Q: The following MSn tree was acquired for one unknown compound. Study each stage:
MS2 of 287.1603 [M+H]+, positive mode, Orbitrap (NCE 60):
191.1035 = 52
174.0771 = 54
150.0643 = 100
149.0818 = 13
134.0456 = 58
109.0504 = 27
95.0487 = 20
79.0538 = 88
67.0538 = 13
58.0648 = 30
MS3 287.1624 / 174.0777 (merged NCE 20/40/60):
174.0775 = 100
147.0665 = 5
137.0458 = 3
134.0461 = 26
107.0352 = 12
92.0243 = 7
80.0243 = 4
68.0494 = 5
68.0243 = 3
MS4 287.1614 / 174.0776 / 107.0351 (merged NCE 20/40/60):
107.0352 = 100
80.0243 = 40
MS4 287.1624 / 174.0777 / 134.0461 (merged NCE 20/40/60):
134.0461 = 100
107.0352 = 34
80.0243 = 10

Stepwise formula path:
C14H19N6O+, minus C6H11NO gives C8H8N5+, minus C3H4 gives C5H4N5+
{"formula": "C14H18N6O", "smiles": "C1=CC(CO)CC1n1cnc2c(NC3CC3)nc(N)nc21", "name": "abacavir"}
